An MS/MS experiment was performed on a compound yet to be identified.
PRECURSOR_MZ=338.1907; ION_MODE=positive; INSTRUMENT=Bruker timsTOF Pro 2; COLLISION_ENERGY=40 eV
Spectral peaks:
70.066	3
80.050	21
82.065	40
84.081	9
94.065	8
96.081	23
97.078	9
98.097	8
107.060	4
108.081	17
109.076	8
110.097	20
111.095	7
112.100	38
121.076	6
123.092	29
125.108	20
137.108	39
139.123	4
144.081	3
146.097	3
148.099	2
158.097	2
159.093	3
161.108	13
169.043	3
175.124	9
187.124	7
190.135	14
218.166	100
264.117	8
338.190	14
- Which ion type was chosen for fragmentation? [M+H]+
- Which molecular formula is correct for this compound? C17H27N3O2S
- Suggested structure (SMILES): CN1C2CCC1CN(c1ccc(S(=O)(=O)C(C)(C)C)nc1)CC2
